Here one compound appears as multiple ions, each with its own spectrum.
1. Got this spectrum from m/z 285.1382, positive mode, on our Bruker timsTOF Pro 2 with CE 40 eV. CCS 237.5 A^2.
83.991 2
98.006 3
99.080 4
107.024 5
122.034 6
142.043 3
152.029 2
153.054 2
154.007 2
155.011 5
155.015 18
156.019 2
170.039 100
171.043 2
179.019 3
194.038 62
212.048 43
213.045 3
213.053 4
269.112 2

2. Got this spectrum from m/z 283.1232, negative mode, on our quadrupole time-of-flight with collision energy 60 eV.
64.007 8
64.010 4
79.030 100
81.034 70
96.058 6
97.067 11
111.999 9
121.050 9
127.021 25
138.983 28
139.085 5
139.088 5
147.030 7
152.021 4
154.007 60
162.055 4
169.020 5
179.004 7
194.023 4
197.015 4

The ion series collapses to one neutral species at 284.1309 from 285.1382 as [M+H]+, 284.1305 from 283.1232 as [M-H]-.
1. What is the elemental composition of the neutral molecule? C12H20N4O2S
2. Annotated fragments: from the [M+H]+ precursor, 212.048 C8H10N3O2S+; 194.038 C8H8N3OS+; 170.039 C6H8N3OS+; 122.034 C5H4N3O+; 107.024 C5H3N2O+
3. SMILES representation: CSc1nn(C)c(NC(=O)CC(C)(C)C)c1C(N)=O
